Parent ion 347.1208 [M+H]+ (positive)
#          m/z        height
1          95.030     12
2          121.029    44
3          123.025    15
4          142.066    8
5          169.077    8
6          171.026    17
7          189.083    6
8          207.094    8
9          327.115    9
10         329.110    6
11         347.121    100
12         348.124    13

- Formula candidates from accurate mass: C12H24ClFN2O4S (+1.7 ppm), C18H16F2N2O3 (+1.8 ppm), C13H22F3O5P (-6.3 ppm); 90 CHNOPSFCl formulas within 10 ppm
- Proposed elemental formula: C18H16F2N2O3
- Product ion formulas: 327.115 C18H16FN2O3+; 171.026 C8H5F2O2+; 95.030 C6H4F+
- Which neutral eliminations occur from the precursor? FH (hydrogen fluoride) to 327.115
- How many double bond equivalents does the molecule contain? 11
- Structural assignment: O(c1ccccc1C(=O)Nc1ccc2c(c1)CCCC(=O)N2)C(F)F
- Which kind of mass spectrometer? Bruker timsTOF Pro 2
- Collision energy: stepped 20/40/60 eV
- CCS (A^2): 186.3
